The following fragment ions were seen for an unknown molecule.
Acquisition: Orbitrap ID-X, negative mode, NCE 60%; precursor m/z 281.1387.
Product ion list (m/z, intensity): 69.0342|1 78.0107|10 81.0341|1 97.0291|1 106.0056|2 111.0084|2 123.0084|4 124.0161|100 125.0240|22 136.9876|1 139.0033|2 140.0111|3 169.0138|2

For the [M-H]- case the neutral comes to 281.1387 + 1.0073 = 282.1460 Da.
Considering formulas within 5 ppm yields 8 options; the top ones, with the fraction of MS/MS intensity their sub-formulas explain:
C10H23ClN4O3 +0.4 ppm, 4%
C13H24F2O2S -1.9 ppm, 92%
C16H23FOS +2.2 ppm, 8%
C15H22O5 -2.6 ppm, 100%
C8H19FN6O4 +2.8 ppm, 79%
With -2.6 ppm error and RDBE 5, C15H22O5 fits the fragments better than the alternatives.
Major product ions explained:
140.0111 C6H4O4-, loss of C9H17O
125.0240 C6H5O3-, loss of C9H16O2
124.0161 C6H4O3-, loss of C9H17O2
123.0084 C6H3O3-, loss of C9H18O2
78.0107 C5H2O-, loss of C10H19O4
The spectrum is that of Octyl gallate, C15H22O5, SMILES c1(O)c(O)cc(C(=O)OCCCCCCCC)cc1O.
